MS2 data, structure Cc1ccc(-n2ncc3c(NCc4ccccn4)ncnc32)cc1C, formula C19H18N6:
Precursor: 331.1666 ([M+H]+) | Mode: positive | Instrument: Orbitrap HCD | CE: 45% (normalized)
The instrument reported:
- Strong, > 30 %: 92.0492 [C6H6N+], 110.0598, 239.1164 [C13H13N5+], 314.1398 [C19H16N5+], 331.1662 [C19H19N6+]
- Medium, 5–30 %: 65.0384, 80.0492 [C5H6N+], 107.0601 [C6H7N2+], 156.0553, 212.1054, 225.1133 [C13H13N4+], 238.1084 [C13H12N5+], 252.1240 [C14H14N5+], 287.1291, 299.1166 [C18H13N5+], 304.1554
- Weak, ≤ 5 %: 134.0710, 196.1116, 213.1135, 224.0934 [C12H10N5+]
